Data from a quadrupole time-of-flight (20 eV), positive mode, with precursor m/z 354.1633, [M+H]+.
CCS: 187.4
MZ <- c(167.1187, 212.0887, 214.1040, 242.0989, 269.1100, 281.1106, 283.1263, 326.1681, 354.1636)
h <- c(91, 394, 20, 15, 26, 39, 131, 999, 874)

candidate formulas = C9H23ClF3N7O2 (+1.8 ppm), C17H21F2N3O3 (+2.6 ppm), C14H25ClF5NO (+4.4 ppm), C14H28ClN3O3S (+5.8 ppm); 52 CHNOPSFCl formulas within 10 ppm
formula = C17H21F2N3O3
neutral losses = CO (carbon monoxide) to 326.1681
name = 4-{1-[4-(difluoromethoxy)phenyl]-2-oxopiperidin-3-yl}-1-methylpiperazin-2-one
smiles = CN1CCN(C2CCCN(c3ccc(OC(F)F)cc3)C2=O)CC1=O
